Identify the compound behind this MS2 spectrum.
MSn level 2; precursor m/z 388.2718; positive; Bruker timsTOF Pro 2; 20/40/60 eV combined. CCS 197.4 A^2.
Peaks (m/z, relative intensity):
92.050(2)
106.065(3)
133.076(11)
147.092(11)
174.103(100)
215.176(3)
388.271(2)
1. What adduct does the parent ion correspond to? [M+H]+
2. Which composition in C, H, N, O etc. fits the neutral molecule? C21H33N5O2
3. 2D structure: c1nc2cc(C)nn2c(C)c1C(C)NCC1(N2CCOCC2)CC(OCC)C1
